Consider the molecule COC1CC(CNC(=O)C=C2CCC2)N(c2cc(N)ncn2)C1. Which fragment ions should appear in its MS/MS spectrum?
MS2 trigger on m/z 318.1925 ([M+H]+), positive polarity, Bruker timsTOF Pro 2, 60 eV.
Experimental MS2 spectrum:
207.124 410
180.113 579
175.098 356
151.061 265
148.087 314
135.067 999
131.061 145
123.067 192
121.076 124
108.056 147
95.049 338
82.065 171
CCS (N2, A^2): 179.8
